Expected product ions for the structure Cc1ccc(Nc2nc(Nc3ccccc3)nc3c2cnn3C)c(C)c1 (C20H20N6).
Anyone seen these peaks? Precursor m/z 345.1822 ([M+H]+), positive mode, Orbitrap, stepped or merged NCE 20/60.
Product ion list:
345.1821 = 999; 328.1555 = 27; 252.1240 = 35; 227.1290 = 58; 224.0930 = 51;
212.1056 = 31; 199.0977 = 30; 130.0650 = 109; 122.0963 = 30; 121.0507 = 28;
106.0650 = 29; 105.0697 = 69
